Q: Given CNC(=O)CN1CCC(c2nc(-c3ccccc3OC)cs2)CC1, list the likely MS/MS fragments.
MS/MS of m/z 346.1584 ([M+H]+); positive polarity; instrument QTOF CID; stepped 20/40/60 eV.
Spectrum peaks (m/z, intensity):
94.0663 29
96.0821 394
150.0143 23
177.0255 28
192.0486 81
228.0488 222
244.0801 300
258.0956 22
287.1224 325
346.1601 999
